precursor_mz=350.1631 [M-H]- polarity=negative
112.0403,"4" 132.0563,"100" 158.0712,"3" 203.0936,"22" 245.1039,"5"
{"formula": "C19H21N5O2", "smiles": "CC(=O)NC(C)C(=O)Nc1nc2ccccc2n1CCc1ccccn1", "instrument": "Bruker timsTOF Pro 2", "collision_energy": "40 eV", "ccs": "187.6"}
